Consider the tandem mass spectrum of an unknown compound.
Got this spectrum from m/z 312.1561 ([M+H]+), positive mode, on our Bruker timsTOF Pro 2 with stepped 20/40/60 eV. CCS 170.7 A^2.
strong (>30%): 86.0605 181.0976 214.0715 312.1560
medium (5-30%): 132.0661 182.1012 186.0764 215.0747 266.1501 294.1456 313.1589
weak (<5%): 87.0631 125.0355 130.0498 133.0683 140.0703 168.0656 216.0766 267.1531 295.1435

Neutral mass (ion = [M+H]+): 312.1561 - 1.0073 = 311.1488 Da.
Candidates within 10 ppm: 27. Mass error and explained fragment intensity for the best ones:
C14H21N3O5 +2.3 ppm, 84%
C12H23F2N3O2S +3.0 ppm, 54%
C9H22ClN7O3 +5.0 ppm, 56%
C12H18FN7O2 -5.7 ppm, 51%
Formula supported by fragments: C14H21N3O5, +2.3 ppm, RDBE 6.
Assigned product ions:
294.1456 C14H20N3O4+, loss of water (H2O)
266.1501 C13H20N3O3+, loss of formic acid (or H2O + CO) (CH2O2)
181.0976 C9H13N2O2+, loss of C5H9NO3
132.0661 C5H10NO3+, loss of C9H12N2O2
86.0605 C4H8NO+, loss of C10H14N2O4
Fragment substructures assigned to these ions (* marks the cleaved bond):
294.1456 *C(=O)C1COCCN1C(=O)CCc1nc(C(C)(C)C)no1
266.1501 *C1COCCN1C(=O)CCc1nc(C(C)(C)C)no1
181.0976 *C(=O)CCc1nc(C(C)(C)C)no1
132.0661 *N1CCOCC1C(=O)O
Record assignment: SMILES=CC(C)(C)c1noc(CCC(=O)N2CCOCC2C(=O)O)n1; formula=C14H21N3O5
